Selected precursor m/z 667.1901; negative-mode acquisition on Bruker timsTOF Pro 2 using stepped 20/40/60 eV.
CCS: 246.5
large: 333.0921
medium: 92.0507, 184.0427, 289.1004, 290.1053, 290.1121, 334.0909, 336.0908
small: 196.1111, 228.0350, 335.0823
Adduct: [2M-H]-
Neutral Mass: 334.0987
Formula: C16H18N2O4S
Fragments: 184.0427 C8H10NO2S-; 92.0507 C6H6N-
Smiles: N(CCc1ccccn1)S(=O)(=O)c1ccc(CC)c(C(=O)O)c1
Name: 2-ethyl-5-{[2-(pyridin-2-yl)ethyl]sulfamoyl}benzoic acid
